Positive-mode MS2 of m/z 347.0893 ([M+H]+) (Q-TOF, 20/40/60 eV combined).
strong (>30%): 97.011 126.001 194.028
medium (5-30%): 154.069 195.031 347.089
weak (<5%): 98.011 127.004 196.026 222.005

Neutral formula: C17H18N2O2S2. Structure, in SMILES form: O=C(Nc1ccc(C(=O)N(Cc2ccsc2)C2CC2)s1)C1CC1.
